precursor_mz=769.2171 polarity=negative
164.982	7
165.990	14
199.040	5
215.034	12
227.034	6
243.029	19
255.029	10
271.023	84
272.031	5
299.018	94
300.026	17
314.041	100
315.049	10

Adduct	[M-H]-
Neutral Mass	770.2269
Formula	C34H42O20
Fragments	314.041 C16H10O7-; 299.018 C15H7O7-; 271.023 C14H7O6-
Class	Flavonoid glycosides
Smiles	c1(O)ccc(-c2oc3cc(O)c(OC)c(O)c3c(=O)c2OC2OC(COC3OC(C)C(O)C(O)C3O)C(O)C(O)C2OC2OC(C)C(O)C(O)C2O)cc1
Instrument	Orbitrap ID-X
Collision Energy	merged NCE 20/30/45/60
